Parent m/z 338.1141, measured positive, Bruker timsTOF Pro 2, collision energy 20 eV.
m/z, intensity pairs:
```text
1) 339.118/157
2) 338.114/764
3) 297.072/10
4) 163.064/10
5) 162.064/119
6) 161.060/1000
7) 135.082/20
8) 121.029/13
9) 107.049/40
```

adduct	[M+H]+
neutral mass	337.1063
candidate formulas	C18H15N3O4 (+1.7 ppm), C19H11N7 (-2.3 ppm), C15H22ClF2NOS (-3.1 ppm), C18H16ClN5 (-7.7 ppm); 68 CHNOPSFCl formulas within 10 ppm
formula	C18H15N3O4
smiles	C=CCOc1ccc(C(=O)Nc2ccc(-c3noc(=O)[nH]3)cc2)cc1
